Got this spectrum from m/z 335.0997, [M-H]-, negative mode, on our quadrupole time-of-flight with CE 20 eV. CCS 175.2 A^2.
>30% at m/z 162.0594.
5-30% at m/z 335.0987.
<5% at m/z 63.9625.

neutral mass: 336.1068
formula: C12H18F2N4O3S
smiles: c1(NC(=O)N2CCS(=O)(=O)CC(C)C2)cnn(CC(F)F)c1
